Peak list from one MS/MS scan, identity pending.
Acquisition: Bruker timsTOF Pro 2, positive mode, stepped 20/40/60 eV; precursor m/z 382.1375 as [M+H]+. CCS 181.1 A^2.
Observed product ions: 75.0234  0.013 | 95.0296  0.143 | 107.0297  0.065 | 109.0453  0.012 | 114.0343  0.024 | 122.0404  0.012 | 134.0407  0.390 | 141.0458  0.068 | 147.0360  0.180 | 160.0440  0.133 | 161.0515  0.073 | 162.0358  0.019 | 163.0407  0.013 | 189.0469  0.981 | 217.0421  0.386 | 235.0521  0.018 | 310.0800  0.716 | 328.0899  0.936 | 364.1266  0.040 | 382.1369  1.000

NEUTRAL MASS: 381.1289
FRAGMENTS: 328.0899 C17H12F2N3O2+; 310.0800 C17H10F2N3O+; 217.0421 C11H6FN2O2+; 107.0297 C7H4F+; 95.0296 C6H4F+
FORMULA: C21H17F2N3O2
RDBE: 14
SMILES: O=C(c1nn(-c2ccc(F)cc2)ccc1=O)N(c1ccc(F)cc1)C1CCC1
